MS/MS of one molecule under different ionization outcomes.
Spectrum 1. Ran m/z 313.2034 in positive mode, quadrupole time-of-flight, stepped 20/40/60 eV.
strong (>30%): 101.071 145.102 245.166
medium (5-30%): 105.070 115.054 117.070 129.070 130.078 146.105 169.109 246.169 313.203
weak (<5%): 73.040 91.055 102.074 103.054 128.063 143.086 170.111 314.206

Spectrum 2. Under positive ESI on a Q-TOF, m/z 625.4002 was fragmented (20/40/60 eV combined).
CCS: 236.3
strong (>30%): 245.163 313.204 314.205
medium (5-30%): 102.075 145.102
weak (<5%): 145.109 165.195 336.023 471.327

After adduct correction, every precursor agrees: 312.1961 from 313.2034 as [M+H]+, 312.1965 from 625.4002 as [2M+H]+.
What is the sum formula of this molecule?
C18H24N4O
Assigned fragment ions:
from the [M+H]+ precursor, 245.166 C15H21N2O+; 169.109 C7H13N4O+; 145.102 C11H13+; 105.070 C8H9+; 101.071 C4H9N2O+
Proposed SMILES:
Cc1ccc2c(c1)C(NC(=O)NCCCn1ccnc1)C(C)C2
